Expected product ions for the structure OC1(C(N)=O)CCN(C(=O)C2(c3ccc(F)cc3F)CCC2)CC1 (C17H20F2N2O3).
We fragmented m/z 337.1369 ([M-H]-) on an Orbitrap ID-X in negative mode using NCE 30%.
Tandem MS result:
strong (>30%): 190.0676 [C11H9FNO-]
medium (5-30%): 162.0362 [C9H5FNO-] 337.1384 [C17H19F2N2O3-] 125.0719 [C6H9N2O-] 41.9981 [CNO-]
weak (<5%): 253.0791 [C12H11F2N2O2-]
